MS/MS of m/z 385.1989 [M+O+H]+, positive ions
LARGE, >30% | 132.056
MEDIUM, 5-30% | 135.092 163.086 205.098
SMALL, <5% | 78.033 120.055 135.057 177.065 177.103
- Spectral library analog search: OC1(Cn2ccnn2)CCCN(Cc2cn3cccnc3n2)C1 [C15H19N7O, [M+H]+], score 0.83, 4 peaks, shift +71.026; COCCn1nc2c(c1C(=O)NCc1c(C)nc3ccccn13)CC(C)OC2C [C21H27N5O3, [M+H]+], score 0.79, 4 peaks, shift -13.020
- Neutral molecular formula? C19H24N6O2
- Identify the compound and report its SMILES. CCn1nc2c(c1C(=O)N(C)Cc1nnc3ccccn13)CC(C)OC2C
- MS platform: Bruker timsTOF Pro 2
- Energy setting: 40 eV
- CCS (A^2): 190.7
